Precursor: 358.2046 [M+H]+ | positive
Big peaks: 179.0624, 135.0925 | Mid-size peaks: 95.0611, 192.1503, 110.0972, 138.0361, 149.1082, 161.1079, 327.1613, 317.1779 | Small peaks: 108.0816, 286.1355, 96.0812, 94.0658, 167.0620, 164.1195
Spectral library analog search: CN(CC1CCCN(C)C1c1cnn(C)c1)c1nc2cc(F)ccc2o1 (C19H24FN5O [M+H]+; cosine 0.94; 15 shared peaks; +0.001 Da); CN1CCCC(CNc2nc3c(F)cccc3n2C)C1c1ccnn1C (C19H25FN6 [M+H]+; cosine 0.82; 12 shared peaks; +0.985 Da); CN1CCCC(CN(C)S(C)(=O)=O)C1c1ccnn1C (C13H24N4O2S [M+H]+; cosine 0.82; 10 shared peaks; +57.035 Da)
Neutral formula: C19H24FN5O
Which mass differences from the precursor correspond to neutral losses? CH5N (methylamine) to 327.1613
Double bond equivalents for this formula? 10
Molecular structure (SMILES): CN(CC1CCCN(C)C1c1cnn(C)c1)c1nc2c(F)cccc2o1
MS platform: Bruker timsTOF Pro 2
Energy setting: 40 eV
Collision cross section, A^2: 182.1
